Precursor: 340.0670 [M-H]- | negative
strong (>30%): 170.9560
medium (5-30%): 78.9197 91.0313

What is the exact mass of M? 341.0739. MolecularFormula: C14H20BrN3O2. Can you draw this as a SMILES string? N(C(=O)Nc1ccncc1Br)C1CC(C)(C)OC1(C)C. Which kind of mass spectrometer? Bruker timsTOF Pro 2. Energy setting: 40 eV. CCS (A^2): 175.3.
